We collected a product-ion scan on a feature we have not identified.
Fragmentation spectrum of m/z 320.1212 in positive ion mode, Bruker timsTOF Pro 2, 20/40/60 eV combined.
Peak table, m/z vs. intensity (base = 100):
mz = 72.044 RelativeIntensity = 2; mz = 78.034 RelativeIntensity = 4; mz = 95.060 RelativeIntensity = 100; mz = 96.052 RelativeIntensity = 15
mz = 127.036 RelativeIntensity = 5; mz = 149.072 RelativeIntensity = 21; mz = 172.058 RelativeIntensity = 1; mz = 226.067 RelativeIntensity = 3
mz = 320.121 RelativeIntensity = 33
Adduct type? [M+H]+. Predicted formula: C16H15F2N3O2. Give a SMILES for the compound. c1cnccc1NC(=O)CCNC(=O)Cc1cccc(F)c1F.
